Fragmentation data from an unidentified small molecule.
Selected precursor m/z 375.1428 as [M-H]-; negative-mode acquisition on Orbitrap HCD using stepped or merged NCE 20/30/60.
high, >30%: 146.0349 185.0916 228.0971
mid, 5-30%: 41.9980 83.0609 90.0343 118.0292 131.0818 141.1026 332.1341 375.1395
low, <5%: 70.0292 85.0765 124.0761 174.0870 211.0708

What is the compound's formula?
C16H20N6O5
Propose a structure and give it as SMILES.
NC(=O)NCCCC(NC(=O)CCn1nnc2ccccc2c1=O)C(=O)O
